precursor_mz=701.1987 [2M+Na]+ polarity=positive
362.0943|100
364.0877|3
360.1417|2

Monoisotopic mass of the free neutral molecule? 339.1041. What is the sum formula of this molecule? C18H17N3O2S. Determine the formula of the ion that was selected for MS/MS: C36H34N6NaO4S2+. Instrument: Bruker timsTOF Pro 2. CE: 20 eV. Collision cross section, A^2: 240.2.
